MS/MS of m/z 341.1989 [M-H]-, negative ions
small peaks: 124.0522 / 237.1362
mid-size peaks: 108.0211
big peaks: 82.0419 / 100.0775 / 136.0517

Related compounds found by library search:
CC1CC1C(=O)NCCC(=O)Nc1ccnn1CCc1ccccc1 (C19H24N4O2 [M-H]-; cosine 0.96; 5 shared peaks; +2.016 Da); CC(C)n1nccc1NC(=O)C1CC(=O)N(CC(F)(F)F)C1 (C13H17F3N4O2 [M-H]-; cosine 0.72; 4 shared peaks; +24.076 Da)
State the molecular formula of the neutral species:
C19H26N4O2
Groups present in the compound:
amide; benzene ring; pyrazole
Write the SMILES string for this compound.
CC(C)(C)C(=O)NCCC(=O)Nc1ccnn1CCc1ccccc1
Which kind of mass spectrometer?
Bruker timsTOF Pro 2
Energy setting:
40 eV
Collision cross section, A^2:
191.8
